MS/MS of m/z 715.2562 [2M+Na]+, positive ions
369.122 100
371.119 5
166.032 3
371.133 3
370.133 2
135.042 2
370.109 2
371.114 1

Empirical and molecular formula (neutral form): C16H21F3N2OS. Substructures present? amide, thioether, pyridine, pyrrolidine, trifluoromethyl. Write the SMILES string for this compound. CC1CC(CC(F)(F)F)C(C)N1C(=O)c1ncccc1CSC. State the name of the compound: 2-[2,5-dimethyl-3-(2,2,2-trifluoroethyl)pyrrolidine-1-carbonyl]-3-[(methylsulfanyl)methyl]pyridine. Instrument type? Bruker timsTOF Pro 2. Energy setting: 60 eV. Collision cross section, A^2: 255.9.
